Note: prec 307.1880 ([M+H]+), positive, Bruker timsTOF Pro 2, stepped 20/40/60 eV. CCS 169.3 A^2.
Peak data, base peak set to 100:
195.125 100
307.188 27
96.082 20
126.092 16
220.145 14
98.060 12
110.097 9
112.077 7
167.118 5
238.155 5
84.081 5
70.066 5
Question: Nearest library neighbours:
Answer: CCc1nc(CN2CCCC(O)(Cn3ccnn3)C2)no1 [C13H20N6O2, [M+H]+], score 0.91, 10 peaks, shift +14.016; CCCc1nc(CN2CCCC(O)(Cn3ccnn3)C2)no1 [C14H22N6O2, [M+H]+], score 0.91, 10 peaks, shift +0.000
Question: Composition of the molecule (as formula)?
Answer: C14H22N6O2
Question: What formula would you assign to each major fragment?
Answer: 220.145 C12H18N3O+; 195.125 C9H15N4O+; 126.092 C7H12NO+; 98.060 C5H8NO+; 96.082 C6H10N+
Question: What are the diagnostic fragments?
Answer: 84.081 = tetrahydropyridinium (piperidine type)
Question: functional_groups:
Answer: alcohol, tertiary amine, piperidine
Question: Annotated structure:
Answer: CC(C)c1nc(CN2CCCC(O)(Cn3ccnn3)C2)no1
Question: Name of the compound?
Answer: 1-{[5-(propan-2-yl)-1,2,4-oxadiazol-3-yl]methyl}-3-[(1H-1,2,3-triazol-1-yl)methyl]piperidin-3-ol
